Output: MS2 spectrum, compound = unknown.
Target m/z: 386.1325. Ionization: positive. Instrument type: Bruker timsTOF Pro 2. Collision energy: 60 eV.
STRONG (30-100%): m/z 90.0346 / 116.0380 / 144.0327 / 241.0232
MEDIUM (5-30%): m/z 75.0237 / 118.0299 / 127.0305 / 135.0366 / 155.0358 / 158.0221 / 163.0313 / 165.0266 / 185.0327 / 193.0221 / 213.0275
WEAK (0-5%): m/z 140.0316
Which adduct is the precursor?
[M+H]+
Chemical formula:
C17H18F3N3O4
Functional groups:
amide; alcohol; benzene ring; trifluoromethyl
Q: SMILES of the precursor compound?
O=C(NCC1(CO)CCOCC1)c1cccc(-c2noc(C(F)(F)F)n2)c1
Best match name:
N-{[4-(hydroxymethyl)oxan-4-yl]methyl}-3-[5-(trifluoromethyl)-1,2,4-oxadiazol-3-yl]benzamide
